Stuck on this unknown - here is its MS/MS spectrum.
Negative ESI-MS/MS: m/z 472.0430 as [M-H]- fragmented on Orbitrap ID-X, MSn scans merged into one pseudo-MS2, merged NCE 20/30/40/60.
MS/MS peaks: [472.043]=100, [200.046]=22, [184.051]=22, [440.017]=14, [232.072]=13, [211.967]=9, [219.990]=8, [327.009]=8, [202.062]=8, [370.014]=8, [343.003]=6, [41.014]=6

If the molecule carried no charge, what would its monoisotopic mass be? 473.0521
m/z 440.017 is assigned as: C19H11Cl2F3N3O2-
What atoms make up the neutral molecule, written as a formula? C20H16Cl2F3N3O3
In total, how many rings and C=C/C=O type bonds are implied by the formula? 12
Class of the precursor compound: Benzoic acids and derivatives
Which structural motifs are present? amide; benzene ring; trifluoromethyl; aryl chloride
Structure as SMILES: CON=CNC(=O)c1ccc(C2=NOC(c3cc(Cl)cc(Cl)c3)(C(F)(F)F)C2)cc1C
What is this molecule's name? Fluxametamide
